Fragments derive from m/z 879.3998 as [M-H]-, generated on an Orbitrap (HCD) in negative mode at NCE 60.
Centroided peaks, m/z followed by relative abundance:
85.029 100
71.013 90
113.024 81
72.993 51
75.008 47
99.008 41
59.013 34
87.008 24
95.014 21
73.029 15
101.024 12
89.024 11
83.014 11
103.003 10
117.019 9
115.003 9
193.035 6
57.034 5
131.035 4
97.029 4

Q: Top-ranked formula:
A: C44H64O18
Q: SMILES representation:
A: CC(=O)OC1CC(C)(C(=O)O)CC2C3=CC(=O)C4C5(C)CCC(OC6OC(C(=O)O)C(O)C(O)C6OC6OC(C(=O)O)C(O)C(O)C6O)C(C)(C)C5CCC4(C)C3(C)CCC12C
Q: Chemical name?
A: 22-Acetoxyglycyrrhizin
Q: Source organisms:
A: Glycyrrhiza inflata, Glycyrrhiza uralensis, among others
